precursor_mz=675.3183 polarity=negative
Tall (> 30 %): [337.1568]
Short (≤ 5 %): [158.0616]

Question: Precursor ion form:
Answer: [2M-H]-
Question: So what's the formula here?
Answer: C20H22N2O3
Question: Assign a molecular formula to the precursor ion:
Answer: C40H43N4O6-
Question: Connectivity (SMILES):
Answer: c12cccc(NC(=O)CCc3ncc(C(C)(C)C)o3)c1cc(O)cc2
Question: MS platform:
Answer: Bruker timsTOF Pro 2
Question: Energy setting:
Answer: 40 eV
Question: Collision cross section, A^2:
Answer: 253.8
